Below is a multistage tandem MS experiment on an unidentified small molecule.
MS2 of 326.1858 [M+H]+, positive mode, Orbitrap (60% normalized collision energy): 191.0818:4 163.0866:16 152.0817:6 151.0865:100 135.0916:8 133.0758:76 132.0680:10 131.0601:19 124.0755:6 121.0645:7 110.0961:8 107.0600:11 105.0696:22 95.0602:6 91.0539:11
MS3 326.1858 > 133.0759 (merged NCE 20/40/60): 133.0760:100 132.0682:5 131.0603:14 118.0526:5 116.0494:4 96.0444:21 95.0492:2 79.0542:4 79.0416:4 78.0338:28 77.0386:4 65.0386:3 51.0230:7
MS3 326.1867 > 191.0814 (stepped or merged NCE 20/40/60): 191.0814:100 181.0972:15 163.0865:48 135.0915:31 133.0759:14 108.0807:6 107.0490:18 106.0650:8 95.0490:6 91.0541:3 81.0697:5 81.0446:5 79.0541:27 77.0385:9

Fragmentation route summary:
C19H24N3O2+ -(C11H15NO2)-> C8H9N2+
C19H24N3O2+ -(C9H13N)-> C10H11N2O2+
{"formula": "C19H23N3O2", "smiles": "O=c1c2c(ncn1CC(=O)NCCCc1ccccc1)CCCC2"}
